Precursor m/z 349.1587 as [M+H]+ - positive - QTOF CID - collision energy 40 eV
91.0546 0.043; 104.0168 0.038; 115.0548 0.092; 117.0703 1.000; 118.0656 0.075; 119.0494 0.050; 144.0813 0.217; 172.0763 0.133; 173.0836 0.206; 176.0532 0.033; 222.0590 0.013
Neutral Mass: 348.1508
Formula: C18H24N2O3S
Groups: amide; benzene ring
Name: N-tert-butyl-2-{[2-(4-methylphenyl)-1,3-oxazol-4-yl]methanesulfinyl}propanamide
Smiles: Cc1ccc(-c2nc(CS(=O)C(C)C(=O)NC(C)(C)C)co2)cc1
